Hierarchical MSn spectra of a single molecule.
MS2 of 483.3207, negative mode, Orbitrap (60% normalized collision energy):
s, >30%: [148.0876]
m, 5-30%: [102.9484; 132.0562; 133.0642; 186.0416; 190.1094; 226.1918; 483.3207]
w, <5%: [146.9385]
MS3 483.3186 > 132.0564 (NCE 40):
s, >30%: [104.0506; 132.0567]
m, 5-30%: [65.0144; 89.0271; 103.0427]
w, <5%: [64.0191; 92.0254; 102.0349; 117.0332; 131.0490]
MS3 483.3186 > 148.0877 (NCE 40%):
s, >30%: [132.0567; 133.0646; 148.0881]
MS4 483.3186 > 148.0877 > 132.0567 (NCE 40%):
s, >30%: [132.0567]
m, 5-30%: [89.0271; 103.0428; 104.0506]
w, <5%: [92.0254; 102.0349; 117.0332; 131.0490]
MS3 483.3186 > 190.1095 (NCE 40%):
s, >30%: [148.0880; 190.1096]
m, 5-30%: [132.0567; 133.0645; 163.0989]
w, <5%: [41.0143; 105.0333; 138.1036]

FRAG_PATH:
C25H39N8O2- -(C17H29N5O2)-> C8H10N3- -(CH4)-> C7H6N3-
C25H39N8O2- -(C16H27N3O2)-> C9H12N5-
1. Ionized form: [M-H]-
2. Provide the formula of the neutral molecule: C25H40N8O2
3. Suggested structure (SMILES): CC(=O)NC1CC(NC(C)(C)C)CCC1N1CCC(Nc2ncnc3cc(C(C)(C)C)nn23)C1=O
